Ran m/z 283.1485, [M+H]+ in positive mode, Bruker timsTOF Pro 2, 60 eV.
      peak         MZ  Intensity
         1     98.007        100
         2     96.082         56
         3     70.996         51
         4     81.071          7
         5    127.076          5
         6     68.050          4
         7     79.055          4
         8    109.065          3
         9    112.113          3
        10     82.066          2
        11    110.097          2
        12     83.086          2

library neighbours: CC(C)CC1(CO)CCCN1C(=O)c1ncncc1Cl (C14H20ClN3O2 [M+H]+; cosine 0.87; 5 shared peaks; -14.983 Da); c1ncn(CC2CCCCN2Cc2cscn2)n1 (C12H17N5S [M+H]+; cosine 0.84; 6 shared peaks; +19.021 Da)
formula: C14H22N2O2S
fragments: 127.076 C7H11O2+, 98.007 C4H4NS+, 96.082 C6H10N+, 81.071 C6H9+, 68.050 C4H6N+
smiles: CCOC(=O)C1(C(C)C)CCN(Cc2cscn2)C1
name: ethyl 3-(propan-2-yl)-1-[(1,3-thiazol-4-yl)methyl]pyrrolidine-3-carboxylate
